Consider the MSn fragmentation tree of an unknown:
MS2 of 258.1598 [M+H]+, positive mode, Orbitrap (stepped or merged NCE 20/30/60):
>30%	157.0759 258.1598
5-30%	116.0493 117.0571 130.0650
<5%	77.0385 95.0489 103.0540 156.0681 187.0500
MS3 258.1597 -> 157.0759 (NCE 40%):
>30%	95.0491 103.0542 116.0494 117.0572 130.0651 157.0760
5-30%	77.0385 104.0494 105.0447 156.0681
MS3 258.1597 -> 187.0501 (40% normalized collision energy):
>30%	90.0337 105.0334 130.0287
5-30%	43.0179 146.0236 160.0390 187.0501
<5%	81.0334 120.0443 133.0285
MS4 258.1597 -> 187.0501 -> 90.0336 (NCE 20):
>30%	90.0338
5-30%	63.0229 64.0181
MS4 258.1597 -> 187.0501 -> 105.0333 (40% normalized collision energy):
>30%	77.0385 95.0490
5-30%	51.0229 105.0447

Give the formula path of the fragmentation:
C15H20N3O+ -(C5H11NO)-> C10H9N2+
Q: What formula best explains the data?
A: C15H19N3O
Q: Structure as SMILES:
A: OC1CCN(Cc2ccn(-c3ccccc3)n2)CC1
